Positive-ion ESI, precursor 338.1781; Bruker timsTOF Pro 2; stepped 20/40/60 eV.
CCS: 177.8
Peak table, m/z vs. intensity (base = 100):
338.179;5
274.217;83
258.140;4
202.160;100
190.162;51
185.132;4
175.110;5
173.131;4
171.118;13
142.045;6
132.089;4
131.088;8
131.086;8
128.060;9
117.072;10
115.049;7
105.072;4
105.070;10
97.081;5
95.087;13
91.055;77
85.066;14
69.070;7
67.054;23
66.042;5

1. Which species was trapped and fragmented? [M+H]+
2. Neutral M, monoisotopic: 337.1712
3. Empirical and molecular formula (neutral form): C18H27NO3S
4. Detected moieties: sulfonamide; benzene ring
5. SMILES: O=S(=O)(NCC1CCC(c2ccccc2)CC1)C1CCOCC1
